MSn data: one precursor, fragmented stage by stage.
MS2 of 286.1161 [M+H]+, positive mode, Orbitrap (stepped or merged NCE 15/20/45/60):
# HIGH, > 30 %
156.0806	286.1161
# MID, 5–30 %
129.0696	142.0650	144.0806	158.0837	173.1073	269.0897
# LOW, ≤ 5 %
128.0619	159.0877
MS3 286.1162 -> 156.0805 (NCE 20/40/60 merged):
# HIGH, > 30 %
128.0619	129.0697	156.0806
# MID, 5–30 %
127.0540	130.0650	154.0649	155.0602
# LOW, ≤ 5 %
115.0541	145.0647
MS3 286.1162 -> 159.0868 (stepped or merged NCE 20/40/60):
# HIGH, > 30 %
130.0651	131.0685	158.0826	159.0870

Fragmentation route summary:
C13H15F3N3O+ -(C2H5F3N2O)-> C11H10N+
FORMULA: C13H14F3N3O
SMILES: c12cc(N)c(N)cc1C1CC2CN(C(=O)C(F)(F)F)C1
